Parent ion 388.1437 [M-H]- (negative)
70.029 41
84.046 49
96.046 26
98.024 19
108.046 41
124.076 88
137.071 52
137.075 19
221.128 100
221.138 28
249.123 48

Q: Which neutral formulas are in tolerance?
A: C20H24ClN3O3 (+0.9 ppm), C17H25ClFN3O4 (-2.0 ppm), C14H25ClN7O2P (+3.6 ppm); 102 CHNOPSFCl formulas within 10 ppm
Q: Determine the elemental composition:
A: C20H24ClN3O3
Q: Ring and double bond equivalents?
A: 10
Q: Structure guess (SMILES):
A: O=C(NC1CCN(C(=O)C2CC2)CC1)C1CC(=O)N(c2cccc(Cl)c2)C1
Q: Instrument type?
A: Bruker timsTOF Pro 2
Q: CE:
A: 60 eV
Q: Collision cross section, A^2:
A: 212.6
